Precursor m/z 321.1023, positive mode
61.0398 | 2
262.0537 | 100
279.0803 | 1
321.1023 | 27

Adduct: [M+H]+
What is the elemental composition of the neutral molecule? C14H16N4O3S
From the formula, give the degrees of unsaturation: 9
Q: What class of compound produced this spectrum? Substituted pyrroles
SMILES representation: Cc1cc(-n2cccc2)c(S(C)(=O)=O)cc1C(=O)N=C(N)N
Proper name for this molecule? Eniporide
MS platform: Orbitrap ID-X
CE: NCE 20
